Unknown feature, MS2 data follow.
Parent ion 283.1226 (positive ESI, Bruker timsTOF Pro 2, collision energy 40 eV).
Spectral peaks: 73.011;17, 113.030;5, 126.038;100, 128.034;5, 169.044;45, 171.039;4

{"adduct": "[M+H]+", "formula": "C12H18N4O2S", "smiles": "CCN1CN(C(=O)NCCc2ncc(C)s2)CC1=O", "name": "3-ethyl-N-[2-(5-methyl-1,3-thiazol-2-yl)ethyl]-4-oxoimidazolidine-1-carboxamide"}
